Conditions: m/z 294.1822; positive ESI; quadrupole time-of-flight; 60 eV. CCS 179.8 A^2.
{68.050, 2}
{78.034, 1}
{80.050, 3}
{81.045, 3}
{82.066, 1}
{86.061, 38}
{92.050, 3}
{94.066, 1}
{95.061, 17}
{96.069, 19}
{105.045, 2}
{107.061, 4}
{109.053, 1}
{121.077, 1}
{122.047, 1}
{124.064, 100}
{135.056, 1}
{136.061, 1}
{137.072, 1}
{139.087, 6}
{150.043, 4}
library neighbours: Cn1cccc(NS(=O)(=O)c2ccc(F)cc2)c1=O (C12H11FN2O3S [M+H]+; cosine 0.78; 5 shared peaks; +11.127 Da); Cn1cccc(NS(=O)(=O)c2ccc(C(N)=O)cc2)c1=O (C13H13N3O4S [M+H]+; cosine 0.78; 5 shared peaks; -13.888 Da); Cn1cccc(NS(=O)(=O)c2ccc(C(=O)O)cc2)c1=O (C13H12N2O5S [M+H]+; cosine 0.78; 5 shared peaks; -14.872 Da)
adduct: [M+H]+
candidate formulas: C12H24FN3O4 (-0.5 ppm), C8H23N9OS (+1.0 ppm), C15H23N3O3 (+3.3 ppm); 14 CHNOPSFCl formulas within 10 ppm
formula: C15H23N3O3
fragments: 150.043 C7H6N2O2+, 139.087 C7H11N2O+, 124.064 C6H8N2O+, 107.061 C6H7N2+, 96.069 C5H8N2+, 95.061 C5H7N2+, 86.061 C4H8NO+, 80.050 C5H6N+
rdbe: 6
smiles: COc1ncc(C)cc1NC(=O)C1CN(C(C)C)CCO1
